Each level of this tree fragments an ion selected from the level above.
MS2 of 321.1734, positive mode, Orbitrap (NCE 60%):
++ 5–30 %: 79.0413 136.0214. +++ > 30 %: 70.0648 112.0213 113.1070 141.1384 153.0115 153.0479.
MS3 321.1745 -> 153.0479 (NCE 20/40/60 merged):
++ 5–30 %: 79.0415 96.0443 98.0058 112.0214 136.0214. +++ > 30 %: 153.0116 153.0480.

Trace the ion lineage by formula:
C16H25N4OS+ -(C9H16N2O)-> C7H9N2S+
Adduct	[M+H]+
Formula	C16H24N4OS
Smiles	Cc1nsc(NC2CC2)c1C(=O)N1CCC(N2CCCC2)C1
